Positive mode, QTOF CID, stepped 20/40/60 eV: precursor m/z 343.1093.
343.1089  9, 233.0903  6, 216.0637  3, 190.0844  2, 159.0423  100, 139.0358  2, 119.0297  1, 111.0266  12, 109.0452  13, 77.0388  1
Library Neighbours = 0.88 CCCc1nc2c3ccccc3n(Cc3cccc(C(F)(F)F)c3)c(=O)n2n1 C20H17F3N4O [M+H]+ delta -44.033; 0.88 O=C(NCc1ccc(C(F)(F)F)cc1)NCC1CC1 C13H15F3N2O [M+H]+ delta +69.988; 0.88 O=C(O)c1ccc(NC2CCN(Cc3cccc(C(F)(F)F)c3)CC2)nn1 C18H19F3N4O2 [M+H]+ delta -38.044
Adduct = [M+H]+
Formula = C16H17F3N2OS
Fragments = 159.0423 C8H6F3+, 111.0266 C6H7S+, 109.0452 C7H6F+
Groups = urea, benzene ring, thiophene, trifluoromethyl
Smiles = CN(Cc1ccc(C(F)(F)F)cc1)C(=O)NCCc1cccs1
